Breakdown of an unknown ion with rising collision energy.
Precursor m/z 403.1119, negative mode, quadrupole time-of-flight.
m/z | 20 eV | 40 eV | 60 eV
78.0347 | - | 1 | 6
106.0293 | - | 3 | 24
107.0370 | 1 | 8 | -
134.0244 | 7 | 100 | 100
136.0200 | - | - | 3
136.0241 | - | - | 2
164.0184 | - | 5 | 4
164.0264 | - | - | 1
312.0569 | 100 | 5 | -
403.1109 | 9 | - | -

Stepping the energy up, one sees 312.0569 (C16H12N2O3S-) lose its lead to 134.0244 (C7H4NO2-).
adduct	[M-H]-
fragments	312.0569 C16H12N2O3S-; 134.0244 C7H4NO2-; 106.0293 C6H4NO-
formula	C23H20N2O3S
smiles	O=C(CN1C(=O)CSc2ccccc21)Nc1ccc(OCc2ccccc2)cc1
